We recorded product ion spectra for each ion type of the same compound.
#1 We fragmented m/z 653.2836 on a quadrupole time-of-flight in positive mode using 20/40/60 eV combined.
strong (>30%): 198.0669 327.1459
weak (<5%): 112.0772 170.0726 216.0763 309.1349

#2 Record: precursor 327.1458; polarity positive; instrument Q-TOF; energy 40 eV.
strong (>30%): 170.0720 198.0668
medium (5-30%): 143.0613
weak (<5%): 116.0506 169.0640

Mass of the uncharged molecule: 326.1382 from 653.2836 as [2M+H]+, 326.1385 from 327.1458 as [M+H]+.
formula	C17H18N4O3
fragments	from the [2M+H]+ precursor, 327.1459 C17H19N4O3+; 309.1349 C17H17N4O2+; 198.0669 C11H8N3O+; 170.0726 C10H8N3+
smiles	O=C(O)C1CCCN(C(=O)c2cccc(Nc3cnccn3)c2)C1
